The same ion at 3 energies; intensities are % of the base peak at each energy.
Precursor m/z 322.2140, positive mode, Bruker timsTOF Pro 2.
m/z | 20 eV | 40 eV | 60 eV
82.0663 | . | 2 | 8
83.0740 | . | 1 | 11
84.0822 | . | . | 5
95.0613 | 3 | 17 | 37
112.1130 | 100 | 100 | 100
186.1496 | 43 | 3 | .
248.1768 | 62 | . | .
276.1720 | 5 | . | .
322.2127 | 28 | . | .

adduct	[M+H]+
formula	C17H27N3O3
smiles	CCCC1(C(=O)OCC)CCCN1C(=O)CCc1cnn(C)c1
